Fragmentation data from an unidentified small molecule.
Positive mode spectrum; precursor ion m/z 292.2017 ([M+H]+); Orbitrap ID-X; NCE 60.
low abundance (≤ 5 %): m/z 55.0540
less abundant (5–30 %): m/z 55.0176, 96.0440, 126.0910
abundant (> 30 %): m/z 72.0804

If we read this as [M+H]+, the neutral should be 292.2017 - 1.0073 = 291.1944 Da.
5 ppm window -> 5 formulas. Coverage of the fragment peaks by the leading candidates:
C16H25N3O2 -0.9 ppm, 100%
C11H26ClN7 +2.1 ppm, 66%
C9H22FN9O +4.4 ppm, 100%
C13H26FN3O3 -4.8 ppm, 92%
Rather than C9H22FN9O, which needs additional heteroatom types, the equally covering C16H25N3O2 is selected (-0.9 ppm, RDBE 6).
Fragment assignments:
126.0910 C7H12NO+, loss of C9H14N2O
96.0440 C5H6NO+, loss of C11H20N2O
72.0804 C4H10N+, loss of C12H16N2O2
55.0540 C4H7+, loss of C12H19N3O2
55.0176 C3H3O+, loss of C13H23N3O
The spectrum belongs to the C16H25N3O2 compound CC(C)(CNC(=O)CCn1ccccc1=O)N1CCCC1.
